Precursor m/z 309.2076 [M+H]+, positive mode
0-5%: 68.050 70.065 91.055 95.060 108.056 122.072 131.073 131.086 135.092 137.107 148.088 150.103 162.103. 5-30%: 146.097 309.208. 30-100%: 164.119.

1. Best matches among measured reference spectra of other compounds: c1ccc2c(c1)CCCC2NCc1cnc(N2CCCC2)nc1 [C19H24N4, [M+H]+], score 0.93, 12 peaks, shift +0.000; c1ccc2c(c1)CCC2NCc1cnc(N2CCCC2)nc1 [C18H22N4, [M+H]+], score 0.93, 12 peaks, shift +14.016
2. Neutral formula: C19H24N4
3. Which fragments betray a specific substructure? 70.065 = pyrrolinium (proline/pyrrolidine immonium)
4. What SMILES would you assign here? Cc1ccc2c(c1)CCC2NCc1cnc(N2CCCC2)nc1
5. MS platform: Bruker timsTOF Pro 2
6. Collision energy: stepped 20/40/60 eV
7. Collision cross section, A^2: 171.7
